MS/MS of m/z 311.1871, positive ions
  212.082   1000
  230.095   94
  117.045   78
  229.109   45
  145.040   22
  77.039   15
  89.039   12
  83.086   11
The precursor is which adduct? [M+H]+. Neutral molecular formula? C18H22N4O. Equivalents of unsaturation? 10. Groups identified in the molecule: amide, benzene ring. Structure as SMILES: CC1(C)CCC1NC(=O)c1nc(C2CC2)n(-c2ccccc2)n1. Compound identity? 5-cyclopropyl-N-(2,2-dimethylcyclobutyl)-1-phenyl-1H-1,2,4-triazole-3-carboxamide. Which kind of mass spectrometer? Bruker timsTOF Pro 2. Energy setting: 40 eV. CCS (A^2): 184.6.
